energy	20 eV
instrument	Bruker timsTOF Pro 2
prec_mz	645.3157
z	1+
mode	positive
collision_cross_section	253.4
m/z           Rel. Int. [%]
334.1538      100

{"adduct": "[2M+Na]+", "formula": "C18H21N3O2", "fragments": "334.1538 C18H21N3NaO2+"}
